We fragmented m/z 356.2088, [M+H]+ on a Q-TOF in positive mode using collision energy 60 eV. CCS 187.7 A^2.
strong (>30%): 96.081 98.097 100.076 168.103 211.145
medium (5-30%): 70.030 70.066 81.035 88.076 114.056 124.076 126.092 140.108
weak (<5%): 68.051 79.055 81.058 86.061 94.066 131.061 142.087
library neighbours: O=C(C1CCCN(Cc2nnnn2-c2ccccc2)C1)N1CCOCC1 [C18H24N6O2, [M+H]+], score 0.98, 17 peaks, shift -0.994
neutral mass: 355.2008
candidate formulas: C19H25N5O2 (+2.0 ppm), C19H33NOS2 (+3.3 ppm), C13H27F2N5O4 (-4.5 ppm), C12H30FN7S2 (+7.6 ppm); 33 CHNOPSFCl formulas within 10 ppm
formula: C19H25N5O2
precursor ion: C19H26N5O2+
fragments: 211.145 C11H19N2O2+, 168.103 C9H14NO2+, 100.076 C5H10NO+, 98.097 C6H12N+, 96.081 C6H10N+
smiles: O=C(C1CCCN(Cc2ncnn2-c2ccccc2)C1)N1CCOCC1
